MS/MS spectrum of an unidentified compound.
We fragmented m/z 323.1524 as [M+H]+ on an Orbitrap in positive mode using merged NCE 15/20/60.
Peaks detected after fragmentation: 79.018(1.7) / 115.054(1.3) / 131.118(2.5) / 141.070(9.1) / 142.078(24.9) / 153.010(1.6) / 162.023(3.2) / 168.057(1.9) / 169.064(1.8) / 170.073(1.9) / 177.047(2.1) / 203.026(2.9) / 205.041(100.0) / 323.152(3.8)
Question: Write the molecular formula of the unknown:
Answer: C17H23ClN2O2
Question: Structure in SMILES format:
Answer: Cc1c(Cl)cccc1-c1ccc(CNCCNCC(C)O)o1
